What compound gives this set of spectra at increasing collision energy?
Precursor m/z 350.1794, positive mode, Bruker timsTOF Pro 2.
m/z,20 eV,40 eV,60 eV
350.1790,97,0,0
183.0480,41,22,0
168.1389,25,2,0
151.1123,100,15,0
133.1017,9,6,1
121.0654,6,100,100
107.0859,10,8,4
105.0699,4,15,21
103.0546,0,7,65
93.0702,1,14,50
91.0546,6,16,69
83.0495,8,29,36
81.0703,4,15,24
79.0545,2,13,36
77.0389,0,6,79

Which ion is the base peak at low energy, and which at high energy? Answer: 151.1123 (C10H15O+) and 121.0654 (C8H9O+), respectively.
Question: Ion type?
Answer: [M+H]+
Question: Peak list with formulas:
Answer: 183.0480 C9H11O2S+, 168.1389 C10H18NO+, 151.1123 C10H15O+, 121.0654 C8H9O+, 105.0699 C8H9+, 103.0546 C8H7+, 93.0702 C7H9+, 91.0546 C7H7+
Question: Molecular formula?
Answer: C19H27NO3S
Question: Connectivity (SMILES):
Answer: CC(NC1C2CCOC2C12CCCC2)c1ccc(S(C)(=O)=O)cc1
